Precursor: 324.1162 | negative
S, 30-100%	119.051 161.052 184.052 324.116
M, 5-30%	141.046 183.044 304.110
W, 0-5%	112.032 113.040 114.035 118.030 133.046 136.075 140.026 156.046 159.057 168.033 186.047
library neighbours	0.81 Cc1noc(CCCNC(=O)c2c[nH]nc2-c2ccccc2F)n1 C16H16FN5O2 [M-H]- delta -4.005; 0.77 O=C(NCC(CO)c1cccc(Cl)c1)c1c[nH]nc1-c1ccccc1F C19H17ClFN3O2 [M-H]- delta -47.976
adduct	[M-H]-
formula	C18H16FN3O2
fragments	184.052 C10H6N3O-, 161.052 C9H6FN2-, 119.051 C8H7O-
groups	amide; phenol; benzene ring; pyrazole; aryl fluoride
smiles	CC(NC(=O)c1c[nH]nc1-c1ccccc1F)c1cccc(O)c1
name	3-(2-fluorophenyl)-N-[1-(3-hydroxyphenyl)ethyl]-1H-pyrazole-4-carboxamide
instrument	Bruker timsTOF Pro 2
collision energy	stepped 20/40/60 eV
ccs	176.4
